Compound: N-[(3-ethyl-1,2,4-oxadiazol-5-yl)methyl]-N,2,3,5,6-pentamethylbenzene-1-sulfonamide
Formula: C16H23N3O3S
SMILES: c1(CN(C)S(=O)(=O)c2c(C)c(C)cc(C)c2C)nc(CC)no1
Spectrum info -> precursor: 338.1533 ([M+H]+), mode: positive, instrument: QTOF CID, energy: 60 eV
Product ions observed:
105.0704=100
133.1017=84 (C10H13+)
91.0546=53
117.0704=48 (C9H9+)
118.0780=32 (C9H10+)
115.0550=27 (C9H7+)
77.0389=18 (C6H5+)
79.0547=18
103.0547=14
131.0862=12 (C10H11+)
93.0703=9
104.9759=5
107.0856=5
129.0712=2
